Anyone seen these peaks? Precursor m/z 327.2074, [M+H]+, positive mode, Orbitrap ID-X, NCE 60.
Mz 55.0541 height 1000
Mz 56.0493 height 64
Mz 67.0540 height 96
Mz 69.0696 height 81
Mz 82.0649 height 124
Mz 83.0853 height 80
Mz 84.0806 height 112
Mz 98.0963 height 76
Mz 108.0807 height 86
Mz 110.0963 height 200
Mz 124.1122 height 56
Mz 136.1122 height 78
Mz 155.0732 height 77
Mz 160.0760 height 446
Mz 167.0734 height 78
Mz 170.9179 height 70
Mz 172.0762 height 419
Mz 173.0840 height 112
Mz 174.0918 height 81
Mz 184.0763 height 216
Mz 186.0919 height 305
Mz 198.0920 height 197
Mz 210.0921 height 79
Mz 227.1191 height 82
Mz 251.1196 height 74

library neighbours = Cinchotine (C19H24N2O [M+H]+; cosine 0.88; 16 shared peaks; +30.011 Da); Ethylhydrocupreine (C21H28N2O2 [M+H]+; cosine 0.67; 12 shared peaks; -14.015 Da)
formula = C20H26N2O2
diagnostic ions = 84.0806 = tetrahydropyridinium (piperidine type)
smiles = CCC1CN2CCC1CC2C(O)c1ccnc2ccc(OC)cc12
main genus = Cinchona
